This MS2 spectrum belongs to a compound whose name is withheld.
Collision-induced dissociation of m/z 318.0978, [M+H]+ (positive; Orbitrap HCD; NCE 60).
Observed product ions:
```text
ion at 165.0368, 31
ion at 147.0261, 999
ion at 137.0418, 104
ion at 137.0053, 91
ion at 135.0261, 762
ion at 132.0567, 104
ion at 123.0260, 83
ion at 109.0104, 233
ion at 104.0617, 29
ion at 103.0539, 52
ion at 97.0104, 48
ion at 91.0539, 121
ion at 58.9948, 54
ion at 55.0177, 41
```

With [M+H]+ as the ion type, we get M = 318.0978 - 1.0073 = 317.0905.
Taking C17H19NOS2 from the 24 candidates at 5 ppm (-0.9 ppm error, RDBE 9).
Annotated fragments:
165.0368 C9H9OS+, loss of C8H11NS
147.0261 C9H7S+, loss of C8H13NOS
137.0418 C8H9S+, loss of C9H11NOS
137.0053 C7H5OS+, loss of C10H15NS
135.0261 C8H7S+, loss of C9H13NOS
123.0260 C7H7S+, loss of C10H13NOS
109.0104 C6H5S+, loss of C11H15NOS
97.0104 C5H5S+, loss of C12H15NOS
58.9948 C2H3S+, loss of C15H17NOS
Result: 2-(ethylsulfanyl)-N-{[1-(thiophen-3-yl)cyclopropyl]methyl}benzamide | C17H19NOS2 | CCSc1ccccc1C(=O)NCC1(c2ccsc2)CC1
